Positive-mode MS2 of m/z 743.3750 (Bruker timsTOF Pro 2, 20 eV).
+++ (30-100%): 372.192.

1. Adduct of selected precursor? [2M+H]+
2. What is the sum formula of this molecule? C20H25N3O4
3. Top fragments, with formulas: 372.192 C20H26N3O4+
